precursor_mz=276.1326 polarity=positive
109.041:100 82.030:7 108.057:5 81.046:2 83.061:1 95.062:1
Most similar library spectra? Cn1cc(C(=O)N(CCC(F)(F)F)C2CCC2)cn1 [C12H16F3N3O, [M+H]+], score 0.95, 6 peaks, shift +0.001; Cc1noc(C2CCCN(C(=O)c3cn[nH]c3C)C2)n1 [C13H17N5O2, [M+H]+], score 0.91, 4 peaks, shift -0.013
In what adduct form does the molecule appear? [M+H]+
Neutral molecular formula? C12H16F3N3O
What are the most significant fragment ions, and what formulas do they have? 109.041 C5H5N2O+
Give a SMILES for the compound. Cn1cc(C(=O)N(CCC(F)(F)F)CC2CC2)cn1
What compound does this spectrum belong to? N-(cyclopropylmethyl)-1-methyl-N-(3,3,3-trifluoropropyl)-1H-pyrazole-4-carboxamide
Instrument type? Bruker timsTOF Pro 2
Which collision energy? 60 eV
CCS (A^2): 156.7
